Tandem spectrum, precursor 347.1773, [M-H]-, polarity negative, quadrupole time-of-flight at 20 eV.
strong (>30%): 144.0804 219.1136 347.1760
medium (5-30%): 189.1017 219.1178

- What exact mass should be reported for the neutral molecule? 348.1838
- Give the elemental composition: C22H24N2O2
- Predicted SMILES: c1cccc(C2CC(NC(=O)NC3C4Cc5ccccc5C43)CCO2)c1
- What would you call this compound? 3-{1H,1aH,6H,6aH-cyclopropa[a]inden-1-yl}-1-(2-phenyloxan-4-yl)urea
